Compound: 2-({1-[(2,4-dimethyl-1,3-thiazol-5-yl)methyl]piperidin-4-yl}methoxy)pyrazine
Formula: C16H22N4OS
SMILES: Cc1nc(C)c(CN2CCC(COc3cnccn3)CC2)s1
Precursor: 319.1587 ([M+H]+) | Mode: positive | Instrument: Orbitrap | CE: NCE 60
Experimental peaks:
S, >30%	126.0368
M, 5-30%	98.0961; 85.0103
W, <5%	44.9792
